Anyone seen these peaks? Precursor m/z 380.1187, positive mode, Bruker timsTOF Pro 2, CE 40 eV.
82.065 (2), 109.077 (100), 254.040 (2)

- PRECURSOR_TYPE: [M+H]+
- Possible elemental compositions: C11H21F3N3O6P (-1.5 ppm), C19H17N5O2S (+3.0 ppm), C16H27ClNO3PS (-6.2 ppm), C19H20F2NO3P (-9.1 ppm); 127 CHNOPSFCl formulas within 10 ppm
- Top-ranked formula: C19H17N5O2S
- What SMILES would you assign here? Cn1cc(CCOC(=O)c2csc(-c3cnn(-c4ccccc4)c3)n2)cn1
